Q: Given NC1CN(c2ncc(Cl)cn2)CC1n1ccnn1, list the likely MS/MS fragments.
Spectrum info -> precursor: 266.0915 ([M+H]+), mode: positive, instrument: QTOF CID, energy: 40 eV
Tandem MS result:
large [over 30%]: m/z 180.033 [C8H7ClN3+]
medium [5 to 30%]: m/z 112.991 [C4H2ClN2+]	118.053	130.017 [C4H5ClN3+]	134.072 [C7H8N3+]	142.017 [C5H5ClN3+]	153.022 [C7H6ClN2+]	154.018 [C6H5ClN3+]	156.033 [C6H7ClN3+]	168.033 [C7H7ClN3+]	170.049 [C7H9ClN3+]
small [up to 5%]: m/z 93.045 [C5H5N2+]	120.056 [C6H6N3+]	144.056 [C8H6N3+]	145.064 [C8H7N3+]	197.060 [C8H10ClN4+]
Ion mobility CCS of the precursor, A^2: 161.5
